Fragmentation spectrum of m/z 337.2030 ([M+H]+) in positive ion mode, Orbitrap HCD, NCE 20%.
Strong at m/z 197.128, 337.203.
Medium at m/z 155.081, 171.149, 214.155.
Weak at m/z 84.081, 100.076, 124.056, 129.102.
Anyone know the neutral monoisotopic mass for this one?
336.1962
Formula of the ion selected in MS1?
C17H26FN4O2+
Annotated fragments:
214.155 C10H20N3O2+; 197.128 C10H17N2O2+; 171.149 C9H19N2O+; 155.081 C7H11N2O2+; 84.081 C5H10N+
Note: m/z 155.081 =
C7H11N2O2+
Lost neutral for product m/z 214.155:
C7H6FN
Do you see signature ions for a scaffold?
100.076 = methylene-morpholinium
So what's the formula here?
C17H25FN4O2
How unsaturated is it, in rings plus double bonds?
7
Please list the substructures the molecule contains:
tertiary amine, urea, pyridine, morpholine, pyrrolidine, aryl fluoride
Annotated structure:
CC(NC(=O)N1CC(C)C(N2CCOCC2)C1)c1cncc(F)c1
